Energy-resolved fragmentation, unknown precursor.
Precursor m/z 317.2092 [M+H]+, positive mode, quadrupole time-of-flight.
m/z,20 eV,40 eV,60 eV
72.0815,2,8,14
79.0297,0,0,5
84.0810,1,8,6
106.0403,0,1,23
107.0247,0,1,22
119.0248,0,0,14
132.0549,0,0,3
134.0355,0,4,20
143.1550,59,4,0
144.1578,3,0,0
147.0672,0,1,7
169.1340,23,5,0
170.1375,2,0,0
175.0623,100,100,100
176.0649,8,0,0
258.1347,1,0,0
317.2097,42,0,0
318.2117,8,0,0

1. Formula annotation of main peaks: 175.0623 C8H7N4O+, 169.1340 C9H17N2O+, 143.1550 C8H19N2+, 72.0815 C4H10N+
2. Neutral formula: C16H24N6O
3. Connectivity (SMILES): CCN(C)CC1CCN(C(=O)Nc2ccc3nc(C)nn3c2)C1
4. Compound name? 3-{[ethyl(methyl)amino]methyl}-N-{2-methyl-[1,2,4]triazolo[1,5-a]pyridin-6-yl}pyrrolidine-1-carboxamide
